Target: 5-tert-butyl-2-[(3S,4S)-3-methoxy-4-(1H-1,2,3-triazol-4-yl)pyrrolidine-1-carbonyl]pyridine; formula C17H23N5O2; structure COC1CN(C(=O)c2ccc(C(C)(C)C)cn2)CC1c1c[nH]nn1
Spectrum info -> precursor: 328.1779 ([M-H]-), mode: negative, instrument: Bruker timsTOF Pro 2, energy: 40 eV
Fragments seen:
123.044	141
213.140	290
240.151	189
241.136	477
254.130	255
268.146	151
296.153	999
328.178	202
